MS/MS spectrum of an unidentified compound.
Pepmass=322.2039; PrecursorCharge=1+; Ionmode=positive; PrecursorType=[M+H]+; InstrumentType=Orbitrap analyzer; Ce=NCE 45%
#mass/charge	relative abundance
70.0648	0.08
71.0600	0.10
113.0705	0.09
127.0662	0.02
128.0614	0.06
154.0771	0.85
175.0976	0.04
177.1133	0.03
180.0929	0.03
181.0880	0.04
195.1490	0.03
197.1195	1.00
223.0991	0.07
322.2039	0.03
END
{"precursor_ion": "C16H25FN5O+", "fragments": "223.0991 C10H12FN4O+, 197.1195 C9H14FN4+, 181.0880 C8H10FN4+, 154.0771 C7H9FN3+, 128.0614 C5H7FN3+, 113.0705 C5H9N2O+, 71.0600 C3H7N2+, 70.0648 C4H8N+", "formula": "C16H24FN5O", "smiles": "Cc1ncnc(N2CCN(C(=O)NC3CCCCC3)CC2)c1F"}
